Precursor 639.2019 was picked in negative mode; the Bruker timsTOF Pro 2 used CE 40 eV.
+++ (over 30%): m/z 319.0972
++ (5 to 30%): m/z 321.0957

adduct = [2M-H]-
formula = C15H17ClN4O2
rdbe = 9
